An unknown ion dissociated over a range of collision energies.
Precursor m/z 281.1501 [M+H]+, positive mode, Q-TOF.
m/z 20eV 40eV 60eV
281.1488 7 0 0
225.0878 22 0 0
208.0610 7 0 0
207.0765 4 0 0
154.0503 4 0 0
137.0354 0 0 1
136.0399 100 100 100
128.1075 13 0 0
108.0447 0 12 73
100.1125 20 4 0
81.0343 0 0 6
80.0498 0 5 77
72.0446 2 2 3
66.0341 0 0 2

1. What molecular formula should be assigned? C14H20N2O4
2. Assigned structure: Cc1ccc(C(=O)OC(C)C(=O)NC(C)(C)C)c(=O)[nH]1
